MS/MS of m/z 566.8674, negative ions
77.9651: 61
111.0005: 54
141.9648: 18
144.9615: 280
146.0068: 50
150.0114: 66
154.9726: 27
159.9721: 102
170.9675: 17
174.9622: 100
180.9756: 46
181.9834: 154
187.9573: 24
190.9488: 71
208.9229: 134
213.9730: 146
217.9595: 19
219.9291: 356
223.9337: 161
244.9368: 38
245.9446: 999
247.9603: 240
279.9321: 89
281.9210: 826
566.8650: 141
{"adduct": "[M-H]-", "neutral_mass": "567.8747", "formula": "C16H16Cl4N2O4S4", "precursor_ion": "C16H15Cl4N2O4S4-", "fragments": "281.9210 C8H6Cl2NO2S2-; 247.9603 C8H7ClNO2S2-; 245.9446 C8H5ClNO2S2-; 213.9730 C8H5ClNO2S-; 144.9615 C6H3Cl2-", "groups": "sulfonamide, benzene ring, aryl chloride", "smiles": "O=S(=O)(NCCSSCCNS(=O)(=O)c1cc(Cl)ccc1Cl)c1cc(Cl)ccc1Cl", "name": "KC7f2", "instrument": "Orbitrap ID-X, MSn scans merged into one pseudo-MS2", "collision_energy": "stepped or merged NCE 15/20/40/60"}
